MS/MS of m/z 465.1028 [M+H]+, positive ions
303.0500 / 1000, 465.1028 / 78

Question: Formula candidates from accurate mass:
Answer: C21H20O12 (+0.1 ppm), C13H23F2N4O8PS (+2.8 ppm), C22H21FO8S (+3.0 ppm), C24H18FN2O5P (+3.9 ppm), C15H21F5N4O3S2 (-4.3 ppm); 210 CHNOPSFCl formulas within 5 ppm
Question: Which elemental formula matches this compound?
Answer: C21H20O12
Question: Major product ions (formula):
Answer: 303.0500 C15H11O7+
Question: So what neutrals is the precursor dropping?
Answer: C6H10O5 (an anhydrohexose) to 303.0500
Question: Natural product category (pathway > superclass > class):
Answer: Shikimates and Phenylpropanoids / Flavonoids
Question: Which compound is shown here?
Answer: 6-Hydroxyluteolin 7-glucoside
Question: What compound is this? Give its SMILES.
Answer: O=c1cc(-c2ccc(O)c(O)c2)oc2cc(OC3OC(CO)C(O)C(O)C3O)c(O)c(O)c12
Question: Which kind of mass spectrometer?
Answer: Orbitrap ID-X
Question: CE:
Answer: NCE 15%
